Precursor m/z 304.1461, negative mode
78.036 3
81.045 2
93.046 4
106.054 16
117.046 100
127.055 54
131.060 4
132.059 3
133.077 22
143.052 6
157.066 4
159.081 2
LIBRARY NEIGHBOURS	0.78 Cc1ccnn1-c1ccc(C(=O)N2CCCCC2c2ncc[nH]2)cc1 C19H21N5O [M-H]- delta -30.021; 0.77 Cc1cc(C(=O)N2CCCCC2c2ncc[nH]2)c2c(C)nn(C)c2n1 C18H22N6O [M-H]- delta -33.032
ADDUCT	[M-H]-
FORMULA	C19H19N3O
SMILES	O=C(c1cccc2ccccc12)N1CCCCC1c1ncc[nH]1
INSTRUMENT	Bruker timsTOF Pro 2
COLLISION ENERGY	60 eV
CCS	174.2
